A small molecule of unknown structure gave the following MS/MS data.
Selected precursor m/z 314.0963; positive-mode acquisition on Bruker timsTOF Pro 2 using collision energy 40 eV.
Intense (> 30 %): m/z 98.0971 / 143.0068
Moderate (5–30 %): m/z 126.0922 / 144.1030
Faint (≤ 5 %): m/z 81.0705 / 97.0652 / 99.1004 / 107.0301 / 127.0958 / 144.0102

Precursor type [M+H]+; M(neutral) = 314.0963 - 1.0073 = 313.0890 Da.
52 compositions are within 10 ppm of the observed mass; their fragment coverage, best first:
C10H14F3N3O5 +1.5 ppm, 98%
C15H17ClFNO3 +3.0 ppm, 98%
C13H13F2N3O4 +5.1 ppm, 98%
C17H16NO3P +7.2 ppm, 98%
Coverage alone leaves C15H17ClFNO3 and C10H14F3N3O5 tied. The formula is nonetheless C15H17ClFNO3 (+3.0 ppm, RDBE 7).
Fragment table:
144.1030 C7H14NO2+, loss of C8H4ClFO
143.0068 C7H5ClF+, loss of C8H13NO3
126.0922 C7H12NO+, loss of C8H6ClFO2
98.0971 C6H12N+, loss of C9H6ClFO3
Q: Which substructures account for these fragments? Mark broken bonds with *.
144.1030 *N1CC(C(=O)O)CCC1C
143.0068 *Cc1c(F)cccc1Cl
98.0971 *C1CCC(C)N(*)C1
Annotation: O=C(O)C1CCC(C)N(C(=O)Cc2c(F)cccc2Cl)C1, C15H17ClFNO3
